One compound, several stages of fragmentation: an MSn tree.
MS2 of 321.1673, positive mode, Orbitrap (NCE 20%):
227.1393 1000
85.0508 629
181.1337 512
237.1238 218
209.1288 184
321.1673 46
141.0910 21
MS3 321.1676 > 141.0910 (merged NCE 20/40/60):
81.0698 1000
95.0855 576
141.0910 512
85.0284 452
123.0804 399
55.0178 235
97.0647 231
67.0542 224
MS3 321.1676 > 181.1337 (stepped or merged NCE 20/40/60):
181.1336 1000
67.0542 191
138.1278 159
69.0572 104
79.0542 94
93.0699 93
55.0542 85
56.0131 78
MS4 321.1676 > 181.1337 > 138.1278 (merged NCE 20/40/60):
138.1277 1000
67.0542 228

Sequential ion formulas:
C14H21N6O3+ -(C4H4N4O2)-> C10H17N2O+ -(CHNO)-> C9H16N+
By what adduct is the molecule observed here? [M+H]+. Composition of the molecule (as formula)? C14H20N6O3. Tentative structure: CCC1CCC2(CC1)NC(=O)N(CC(=O)Nc1ncn[nH]1)C2=O.
